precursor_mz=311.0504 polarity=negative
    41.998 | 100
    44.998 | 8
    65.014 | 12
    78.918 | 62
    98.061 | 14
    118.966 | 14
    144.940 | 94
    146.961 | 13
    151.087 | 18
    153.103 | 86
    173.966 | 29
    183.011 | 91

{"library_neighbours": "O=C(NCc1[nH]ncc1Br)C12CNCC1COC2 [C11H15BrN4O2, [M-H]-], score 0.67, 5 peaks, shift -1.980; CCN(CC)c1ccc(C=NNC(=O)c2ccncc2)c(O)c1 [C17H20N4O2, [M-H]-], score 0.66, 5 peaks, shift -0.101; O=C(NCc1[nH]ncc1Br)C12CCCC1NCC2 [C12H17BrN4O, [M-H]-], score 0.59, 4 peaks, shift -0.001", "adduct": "[M-H]-", "neutral_mass": "312.0586", "formula": "C12H17BrN4O", "rdbe": "6", "smiles": "O=C(NCc1[nH]ncc1Br)C1CC2CC(N)C2C1", "name": "rac-(1R,5R,6S)-6-amino-N-[(4-bromo-1H-pyrazol-5-yl)methyl]bicyclo[3.2.0]heptane-3-carboxamide", "instrument": "Orbitrap ID-X", "collision_energy": "NCE 60%"}
